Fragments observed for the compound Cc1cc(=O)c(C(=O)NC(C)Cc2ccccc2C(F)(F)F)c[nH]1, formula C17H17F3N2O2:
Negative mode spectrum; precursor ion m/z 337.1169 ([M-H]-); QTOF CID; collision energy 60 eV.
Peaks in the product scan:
+++ [30-100%]: 108.046 | ++ [5-30%]: 93.022 [C5H3NO-] 133.040 [C7H5N2O-] 159.043 [C8H6F3-] | + [0-5%]: 107.038 [C6H5NO-] 177.064 177.069
Ion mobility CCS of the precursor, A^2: 175.1
